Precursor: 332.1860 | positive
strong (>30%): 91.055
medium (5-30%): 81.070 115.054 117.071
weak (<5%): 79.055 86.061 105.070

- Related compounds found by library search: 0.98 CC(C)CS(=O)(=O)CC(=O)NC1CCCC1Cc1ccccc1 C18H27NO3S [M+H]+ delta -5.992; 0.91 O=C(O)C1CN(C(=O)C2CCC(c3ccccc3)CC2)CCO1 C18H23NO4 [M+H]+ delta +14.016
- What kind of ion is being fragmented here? [M+H]+
- Neutral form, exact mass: 331.1784
- Formula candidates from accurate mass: C12H25N7O2S (-1.0 ppm), C19H25NO4 (+1.1 ppm), C13H27F2NO6 (-5.8 ppm), C17H22FN5O (-6.4 ppm); 28 CHNOPSFCl formulas within 10 ppm
- What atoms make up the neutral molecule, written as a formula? C19H25NO4
- Calculated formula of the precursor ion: C19H26NO4+
- Which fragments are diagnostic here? 91.055 = benzyl/tropylium
- Translate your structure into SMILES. O=C(O)CC1CN(C(=O)C2CCC(c3ccccc3)CC2)CCO1
- What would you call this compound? 2-[4-(4-phenylcyclohexanecarbonyl)morpholin-2-yl]acetic acid
- MS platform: Bruker timsTOF Pro 2
- Which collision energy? 60 eV
- CCS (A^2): 184.0
